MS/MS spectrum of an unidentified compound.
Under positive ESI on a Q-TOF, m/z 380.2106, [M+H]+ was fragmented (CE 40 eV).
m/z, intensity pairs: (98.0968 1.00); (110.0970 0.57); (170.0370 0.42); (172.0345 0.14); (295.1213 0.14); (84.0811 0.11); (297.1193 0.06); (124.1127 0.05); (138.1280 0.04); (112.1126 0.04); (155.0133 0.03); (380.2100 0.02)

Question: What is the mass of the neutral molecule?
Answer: 379.2027
Question: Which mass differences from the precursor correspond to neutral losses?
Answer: C5H11N (piperidine) to 295.1213
Question: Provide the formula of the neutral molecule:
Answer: C20H30ClN3O2
Question: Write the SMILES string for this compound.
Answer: O=C(Nc1cc(Cl)ccc1OC)C(C)N1CCC(N2CCCCC2)CC1
